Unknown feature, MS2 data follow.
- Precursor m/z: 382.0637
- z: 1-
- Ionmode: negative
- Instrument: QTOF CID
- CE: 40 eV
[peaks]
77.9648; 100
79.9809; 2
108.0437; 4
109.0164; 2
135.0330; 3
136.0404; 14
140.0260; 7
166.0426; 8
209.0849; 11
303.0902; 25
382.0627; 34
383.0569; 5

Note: [M-H]- assumed; M = 382.0637 + 1.0073 = 383.0710 Da.
Tolerance 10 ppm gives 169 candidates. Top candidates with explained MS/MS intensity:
C11H15F2N5O6S -0.4 ppm, 97%
C16H18ClN3O4S +0.8 ppm, 97%
C15H18N3O5PS +1.3 ppm, 97%
C12H19FN3O6PS -1.7 ppm, 97%
The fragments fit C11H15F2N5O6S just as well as C16H18ClN3O4S, but the true formula is C16H18ClN3O4S (+0.8 ppm, RDBE 9).
My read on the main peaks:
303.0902 C16H16ClN2O2-, loss of HNO2S
209.0849 C11H14ClN2-, loss of C5H3NO4S
166.0426 C9H9ClN-, loss of C7H8N2O4S
136.0404 C7H6NO2-, loss of C9H11ClN2O2S
108.0437 C6H6NO-, loss of C10H11ClN2O3S
77.9648 NO2S-, loss of C16H17ClN2O2
Explained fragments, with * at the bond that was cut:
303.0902 *c1ccc(C(=O)N2CCN(c3cc(Cl)ccc3C)CC2)o1
209.0849 *N1CCN(c2cc(Cl)ccc2C)CC1
77.9648 *S(N)(=O)=O
Note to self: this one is Cc1ccc(Cl)cc1N1CCN(C(=O)c2ccc(S(N)(=O)=O)o2)CC1, C16H18ClN3O4S.
